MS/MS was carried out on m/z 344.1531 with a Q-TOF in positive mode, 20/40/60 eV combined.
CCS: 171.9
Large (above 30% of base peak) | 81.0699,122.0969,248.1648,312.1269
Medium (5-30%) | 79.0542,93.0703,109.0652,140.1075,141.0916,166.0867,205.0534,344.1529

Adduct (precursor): [M+H]+. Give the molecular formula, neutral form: C16H25NO5S. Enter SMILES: COC(=O)C1CCCCC1S(=O)(=O)N1CC2CC3CC2C1C3O.
